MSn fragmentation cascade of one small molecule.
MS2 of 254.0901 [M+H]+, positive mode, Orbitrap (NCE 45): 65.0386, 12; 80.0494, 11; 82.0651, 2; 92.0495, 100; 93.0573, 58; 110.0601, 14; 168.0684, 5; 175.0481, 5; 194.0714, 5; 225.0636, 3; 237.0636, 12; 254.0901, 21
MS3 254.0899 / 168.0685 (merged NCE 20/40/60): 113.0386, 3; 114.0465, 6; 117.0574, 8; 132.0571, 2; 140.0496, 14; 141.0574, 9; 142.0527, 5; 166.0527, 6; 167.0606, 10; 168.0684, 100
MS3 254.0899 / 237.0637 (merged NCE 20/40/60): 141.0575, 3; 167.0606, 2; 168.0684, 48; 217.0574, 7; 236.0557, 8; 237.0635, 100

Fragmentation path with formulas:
C12H11F3N3+, minus CH3F3N gives C11H8N2+
C12H11F3N3+, minus H3N gives C12H8F3N2+
{"formula": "C12H10F3N3", "smiles": "FC(F)(F)c1ccnc(NCc2cccnc2)c1"}
